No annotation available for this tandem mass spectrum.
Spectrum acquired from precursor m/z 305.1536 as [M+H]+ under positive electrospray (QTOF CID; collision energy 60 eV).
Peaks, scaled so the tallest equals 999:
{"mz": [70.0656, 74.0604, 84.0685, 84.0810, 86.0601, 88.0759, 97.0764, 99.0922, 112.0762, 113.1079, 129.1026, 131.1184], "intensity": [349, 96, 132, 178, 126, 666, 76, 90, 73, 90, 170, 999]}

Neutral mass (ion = [M+H]+): 305.1536 - 1.0073 = 304.1463 Da.
formula_candidates=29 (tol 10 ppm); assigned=C13H24N2O4S; error=+2.1 ppm; rdbe=3
Product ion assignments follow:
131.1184 C6H15N2O+, loss of C7H10O3S
129.1026 C6H13N2O+, loss of C7H12O3S
88.0759 C4H10NO+, loss of C9H15NO3S
86.0601 C4H8NO+, loss of C9H17NO3S
84.0810 C5H10N+, loss of C8H15NO4S
84.0685 C4H8N2+, loss of C9H17O4S
70.0656 C4H8N+, loss of C9H17NO4S
For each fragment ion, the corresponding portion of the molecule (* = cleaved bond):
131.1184 *N1CCN(CCO)CC1
129.1026 *N1CCN(CCO)CC1
84.0685 *N1CCN(*)CC1
Compound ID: 2-(cyclopentanesulfonyl)-1-[4-(2-hydroxyethyl)piperazin-1-yl]ethan-1-one; molecular formula C13H24N2O4S; SMILES O=C(CS(=O)(=O)C1CCCC1)N1CCN(CCO)CC1
